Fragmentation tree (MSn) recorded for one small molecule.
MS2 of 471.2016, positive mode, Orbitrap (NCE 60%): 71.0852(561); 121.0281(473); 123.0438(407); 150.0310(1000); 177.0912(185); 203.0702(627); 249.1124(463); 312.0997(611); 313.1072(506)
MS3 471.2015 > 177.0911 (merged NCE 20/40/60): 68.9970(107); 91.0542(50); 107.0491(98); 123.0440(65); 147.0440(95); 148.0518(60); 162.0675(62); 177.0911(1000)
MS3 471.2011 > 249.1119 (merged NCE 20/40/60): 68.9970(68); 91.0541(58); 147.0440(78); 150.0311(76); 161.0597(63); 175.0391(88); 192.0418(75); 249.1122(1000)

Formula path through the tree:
C26H31O8+ -(C15H18O6)-> C11H13O2+
C26H31O8+ -(C12H14O4)-> C14H17O4+
Question: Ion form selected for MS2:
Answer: [M+H]+
Question: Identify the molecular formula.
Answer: C26H30O8
Question: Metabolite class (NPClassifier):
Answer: Polyketides; Aromatic polyketides; Depsidones
Question: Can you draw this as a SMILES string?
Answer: CCCCCC(=O)Cc1cc(O)cc2c1C(=O)Oc1cc(O)c(C(=O)O)c(CCCCC)c1O2
Question: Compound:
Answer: Physodic acid
Question: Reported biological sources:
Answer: Hypogymnia vittata, Hypogymnia tubulosa and others
